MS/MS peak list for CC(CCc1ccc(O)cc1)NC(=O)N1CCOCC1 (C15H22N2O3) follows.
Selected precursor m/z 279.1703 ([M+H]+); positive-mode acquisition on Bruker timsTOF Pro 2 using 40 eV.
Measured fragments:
dominant (30-100%) | 107.050 [C7H7O+] / 88.076 [C4H10NO+]
intermediate (5-30%) | 114.057 [C5H8NO2+] / 77.039 [C6H5+] / 70.066 [C4H8N+]
minor (0-5%) | 70.030 [C3H4NO+]
